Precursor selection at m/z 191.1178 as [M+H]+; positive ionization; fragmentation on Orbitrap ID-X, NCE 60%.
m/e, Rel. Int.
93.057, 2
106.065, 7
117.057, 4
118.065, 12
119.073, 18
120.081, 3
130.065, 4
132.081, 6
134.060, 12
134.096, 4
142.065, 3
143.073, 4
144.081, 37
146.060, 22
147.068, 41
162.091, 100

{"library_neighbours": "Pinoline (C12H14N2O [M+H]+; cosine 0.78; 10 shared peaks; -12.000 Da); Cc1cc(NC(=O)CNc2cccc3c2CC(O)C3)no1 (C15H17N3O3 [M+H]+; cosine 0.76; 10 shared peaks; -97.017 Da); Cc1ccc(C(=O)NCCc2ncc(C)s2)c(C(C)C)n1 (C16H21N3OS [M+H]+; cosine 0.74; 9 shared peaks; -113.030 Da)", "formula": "C11H14N2O", "fragments": "162.091 C10H12NO+, 147.068 C9H9NO+, 146.060 C9H8NO+, 144.081 C10H10N+, 134.060 C8H8NO+, 119.073 C8H9N+, 118.065 C8H8N+, 106.065 C7H8N+", "smiles": "c1cnc2c(c1)COC21CCNCC1"}
